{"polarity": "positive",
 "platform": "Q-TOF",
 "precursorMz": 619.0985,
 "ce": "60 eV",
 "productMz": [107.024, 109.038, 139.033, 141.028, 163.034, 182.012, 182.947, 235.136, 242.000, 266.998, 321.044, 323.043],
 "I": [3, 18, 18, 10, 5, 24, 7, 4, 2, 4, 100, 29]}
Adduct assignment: [2M+Na]+
Write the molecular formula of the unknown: C13H15ClN2O2S
Present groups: amide; imide; urea; thioether; benzene ring; aryl chloride
Structure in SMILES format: CC(SCC(=O)N1CCNC1=O)c1ccccc1Cl
Identified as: 1-(2-{[1-(2-chlorophenyl)ethyl]sulfanyl}acetyl)imidazolidin-2-one
